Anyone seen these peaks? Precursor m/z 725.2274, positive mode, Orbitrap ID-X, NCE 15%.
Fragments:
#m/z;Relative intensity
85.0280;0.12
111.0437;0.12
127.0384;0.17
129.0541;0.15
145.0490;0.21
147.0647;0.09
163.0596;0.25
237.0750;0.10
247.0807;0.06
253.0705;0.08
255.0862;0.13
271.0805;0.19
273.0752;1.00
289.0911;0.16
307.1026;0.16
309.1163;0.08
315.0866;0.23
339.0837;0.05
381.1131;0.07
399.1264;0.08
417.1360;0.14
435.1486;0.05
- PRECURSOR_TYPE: [M+H]+
- From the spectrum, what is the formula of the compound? C33H40O18
- Compound: Melitidin
- SMILES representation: CC1OC(OC2C(Oc3cc(O)c4c(c3)OC(c3ccc(O)cc3)CC4=O)OC(COC(=O)CC(C)(O)CC(=O)O)C(O)C2O)C(O)C(O)C1O
